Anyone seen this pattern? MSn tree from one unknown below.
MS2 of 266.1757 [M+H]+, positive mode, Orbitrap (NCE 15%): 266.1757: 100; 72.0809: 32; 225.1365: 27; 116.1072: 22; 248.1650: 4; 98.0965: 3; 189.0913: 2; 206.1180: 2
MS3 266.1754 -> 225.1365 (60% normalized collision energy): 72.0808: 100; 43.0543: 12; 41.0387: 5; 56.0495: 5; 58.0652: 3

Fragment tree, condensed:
C15H24NO3+ -(C3H5)-> C12H19NO3+
{"formula": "C15H23NO3", "smiles": "C=CCOc1ccccc1OCC(O)CNC(C)C", "name": "oxprenolol"}
